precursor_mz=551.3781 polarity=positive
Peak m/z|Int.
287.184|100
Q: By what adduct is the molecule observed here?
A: [2M+Na]+
Q: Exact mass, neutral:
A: 264.1950
Q: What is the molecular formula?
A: C14H24N4O
Q: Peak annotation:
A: 287.184 C14H24N4NaO+
Q: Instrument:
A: Bruker timsTOF Pro 2
Q: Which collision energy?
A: stepped 20/40/60 eV
Q: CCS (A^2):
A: 238.3
